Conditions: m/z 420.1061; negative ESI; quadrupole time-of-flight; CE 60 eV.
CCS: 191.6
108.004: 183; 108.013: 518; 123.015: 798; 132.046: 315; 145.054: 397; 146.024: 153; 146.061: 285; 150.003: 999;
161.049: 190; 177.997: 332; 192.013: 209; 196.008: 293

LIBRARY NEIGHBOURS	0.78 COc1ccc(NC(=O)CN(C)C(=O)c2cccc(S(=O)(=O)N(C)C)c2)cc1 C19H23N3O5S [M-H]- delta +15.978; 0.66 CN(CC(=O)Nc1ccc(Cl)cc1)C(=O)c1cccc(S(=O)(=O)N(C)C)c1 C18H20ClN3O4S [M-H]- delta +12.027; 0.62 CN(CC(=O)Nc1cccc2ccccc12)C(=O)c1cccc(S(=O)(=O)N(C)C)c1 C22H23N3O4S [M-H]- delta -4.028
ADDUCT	[M-H]-
NEUTRAL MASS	421.1130
FORMULA	C19H23N3O4S2
FRAGMENTS	150.003 C7H4NOS-; 123.015 C6H5NS-; 108.013 C2H6NO2S-
RDBE	10
GROUPS	amide, sulfonamide, thioether, benzene ring
SMILES	c1(SC)ccccc1NC(=O)CN(C)C(=O)c1cccc(S(=O)(=O)N(C)C)c1
